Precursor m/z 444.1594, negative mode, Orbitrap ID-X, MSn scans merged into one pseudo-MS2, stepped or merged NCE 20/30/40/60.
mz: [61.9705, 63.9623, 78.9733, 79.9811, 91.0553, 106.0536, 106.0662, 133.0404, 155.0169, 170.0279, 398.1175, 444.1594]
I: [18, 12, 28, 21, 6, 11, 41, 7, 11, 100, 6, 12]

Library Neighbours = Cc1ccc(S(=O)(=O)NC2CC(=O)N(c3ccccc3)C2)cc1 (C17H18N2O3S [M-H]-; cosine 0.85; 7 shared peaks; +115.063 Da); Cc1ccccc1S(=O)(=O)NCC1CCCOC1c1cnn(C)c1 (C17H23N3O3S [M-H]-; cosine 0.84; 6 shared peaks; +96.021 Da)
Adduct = [M-H]-
Neutral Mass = 445.1671
Formula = C22H27N3O5S
Fragments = 170.0279 C7H8NO2S-; 106.0662 C7H8N-; 79.9811 H2NO2S-; 78.9733 HNO2S-; 61.9705 NOS-
Groups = amide; sulfonamide; carbamate; benzene ring; piperidine
Smiles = CCOC(=O)Nc1ccc(NC(=O)C2CCN(S(=O)(=O)c3ccc(C)cc3)CC2)cc1
